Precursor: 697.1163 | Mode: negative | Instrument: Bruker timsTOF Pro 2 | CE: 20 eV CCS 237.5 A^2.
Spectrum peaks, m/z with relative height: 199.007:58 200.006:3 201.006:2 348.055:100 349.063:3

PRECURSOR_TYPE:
[2M-H]-
Molecular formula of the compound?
C16H15NO6S
Report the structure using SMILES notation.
O=C(O)C(NS(=O)(=O)c1ccc2c(c1)OCCO2)c1ccccc1
